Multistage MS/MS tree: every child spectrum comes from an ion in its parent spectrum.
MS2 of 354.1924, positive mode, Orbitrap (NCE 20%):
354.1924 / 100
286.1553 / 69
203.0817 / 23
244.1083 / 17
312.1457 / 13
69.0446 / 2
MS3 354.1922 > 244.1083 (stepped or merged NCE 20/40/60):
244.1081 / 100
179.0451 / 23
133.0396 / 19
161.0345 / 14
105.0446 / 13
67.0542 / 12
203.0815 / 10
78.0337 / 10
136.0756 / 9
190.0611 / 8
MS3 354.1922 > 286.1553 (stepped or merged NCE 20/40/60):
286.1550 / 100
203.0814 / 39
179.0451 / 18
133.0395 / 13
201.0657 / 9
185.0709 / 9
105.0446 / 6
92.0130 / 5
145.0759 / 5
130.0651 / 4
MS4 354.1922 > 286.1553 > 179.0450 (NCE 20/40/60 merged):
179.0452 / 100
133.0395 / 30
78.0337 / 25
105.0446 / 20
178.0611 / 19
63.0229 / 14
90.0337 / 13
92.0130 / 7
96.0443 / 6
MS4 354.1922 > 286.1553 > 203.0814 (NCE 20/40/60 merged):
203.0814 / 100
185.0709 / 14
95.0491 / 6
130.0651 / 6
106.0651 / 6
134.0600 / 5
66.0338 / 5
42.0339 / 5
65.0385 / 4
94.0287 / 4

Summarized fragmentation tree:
C19H24N5O2+ -(C6H10N2)-> C13H14N3O2+
C19H24N5O2+ -(C3H4N2)-> C16H20N3O2+ -(C5H9N)-> C11H11N2O2+
{"adduct": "[M+H]+", "formula": "C19H23N5O2", "smiles": "Cc1cc(C(=O)N2CCCC(n3ccnc3)C2)c2c(C(C)C)noc2n1"}
